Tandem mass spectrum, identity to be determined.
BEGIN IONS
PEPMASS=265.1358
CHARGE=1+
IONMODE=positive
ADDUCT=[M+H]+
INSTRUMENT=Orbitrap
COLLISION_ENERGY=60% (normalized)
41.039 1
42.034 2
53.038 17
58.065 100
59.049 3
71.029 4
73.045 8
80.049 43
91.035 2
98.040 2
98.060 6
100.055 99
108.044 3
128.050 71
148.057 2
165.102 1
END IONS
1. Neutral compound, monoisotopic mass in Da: 264.1285
2. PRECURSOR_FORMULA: C11H19F2N2O3+
3. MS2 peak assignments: 128.050 C6H7FNO+, 100.055 C5H7FN+, 80.049 C5H6N+, 58.065 C3H8N+, 53.038 C4H5+
4. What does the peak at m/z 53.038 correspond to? C4H5+
5. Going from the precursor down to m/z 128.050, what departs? C5H12FNO2
6. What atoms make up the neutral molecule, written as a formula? C11H18F2N2O3
7. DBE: 3
8. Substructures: ester, amide, methoxy, secondary amine, piperidine
9. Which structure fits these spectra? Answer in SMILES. CCC(NC(=O)C1CCNCC1(F)F)C(=O)OC
